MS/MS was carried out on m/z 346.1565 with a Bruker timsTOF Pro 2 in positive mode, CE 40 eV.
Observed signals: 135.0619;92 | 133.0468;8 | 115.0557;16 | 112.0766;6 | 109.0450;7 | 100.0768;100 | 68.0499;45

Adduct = [M+H-CH3OH]+
Formula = C22H23N3O3
Rdbe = 13
Groups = amide; phenol; methoxy; tertiary amine; benzene ring; pyridine; piperazine
Smiles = COc1ccc2nc(O)c(C(=O)N3CCN(Cc4ccccc4)CC3)cc2c1
